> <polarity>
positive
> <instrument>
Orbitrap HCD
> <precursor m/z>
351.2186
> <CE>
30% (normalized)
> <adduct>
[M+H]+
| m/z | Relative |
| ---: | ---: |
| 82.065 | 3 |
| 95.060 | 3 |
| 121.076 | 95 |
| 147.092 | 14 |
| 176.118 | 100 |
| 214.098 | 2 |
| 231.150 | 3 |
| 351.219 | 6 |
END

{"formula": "C21H26N4O", "fragments": "176.118 C10H14N3+; 147.092 C9H11N2+; 121.076 C7H9N2+", "smiles": "c1ccc(N2CCN(CC(=O)N3CC(Cc4ccccc4)C3)CC2)nc1"}
